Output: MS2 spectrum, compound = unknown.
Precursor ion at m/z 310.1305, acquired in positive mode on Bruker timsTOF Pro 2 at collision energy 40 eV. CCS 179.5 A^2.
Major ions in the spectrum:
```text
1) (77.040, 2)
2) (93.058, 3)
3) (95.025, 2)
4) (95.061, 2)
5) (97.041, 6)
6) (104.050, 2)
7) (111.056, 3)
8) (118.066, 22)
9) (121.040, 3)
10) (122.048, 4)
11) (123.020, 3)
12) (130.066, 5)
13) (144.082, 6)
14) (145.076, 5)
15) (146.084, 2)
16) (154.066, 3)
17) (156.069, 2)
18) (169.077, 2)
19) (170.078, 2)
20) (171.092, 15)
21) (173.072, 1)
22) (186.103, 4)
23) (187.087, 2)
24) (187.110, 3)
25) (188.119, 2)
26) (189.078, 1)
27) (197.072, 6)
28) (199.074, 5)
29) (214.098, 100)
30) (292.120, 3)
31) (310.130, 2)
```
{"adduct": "[M+H]+", "fragments": "214.098 C12H12N3O+; 197.072 C12H9N2O+; 186.103 C11H12N3+; 171.092 C11H11N2+; 97.041 C4H5N2O+", "formula": "C16H15N5O2", "rdbe": "12", "smiles": "Cc1nn(-c2ccccc2)c(C)c1NC(=O)c1ccc(=O)[nH]n1", "name": "N-(3,5-dimethyl-1-phenyl-1H-pyrazol-4-yl)-6-oxo-1,6-dihydropyridazine-3-carboxamide"}
